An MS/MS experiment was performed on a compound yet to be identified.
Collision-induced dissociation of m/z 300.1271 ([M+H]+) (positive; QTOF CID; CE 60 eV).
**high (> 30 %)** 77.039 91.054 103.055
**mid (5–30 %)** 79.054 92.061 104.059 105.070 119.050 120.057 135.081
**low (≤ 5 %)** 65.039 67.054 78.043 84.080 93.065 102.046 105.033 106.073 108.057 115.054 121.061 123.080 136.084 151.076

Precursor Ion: C14H22NO4S+
Fragments: 135.081 C9H11O+, 120.057 C8H8O+, 119.050 C8H7O+, 105.070 C8H9+, 103.055 C8H7+, 91.054 C7H7+, 77.039 C6H5+, 65.039 C5H5+
Formula: C14H21NO4S
Rdbe: 5
Smiles: COc1cc(C)c(S(=O)(=O)NCC2CCCO2)cc1C
